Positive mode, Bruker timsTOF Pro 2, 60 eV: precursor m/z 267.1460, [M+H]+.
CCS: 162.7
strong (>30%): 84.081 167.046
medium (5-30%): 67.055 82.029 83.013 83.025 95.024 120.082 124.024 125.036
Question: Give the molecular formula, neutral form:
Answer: C12H18N4O3
Question: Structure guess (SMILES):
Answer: c1(OC)ncnc(OC)c1C(=O)NC1CCNCC1
Question: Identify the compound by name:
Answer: 4,6-dimethoxy-N-(piperidin-4-yl)pyrimidine-5-carboxamide
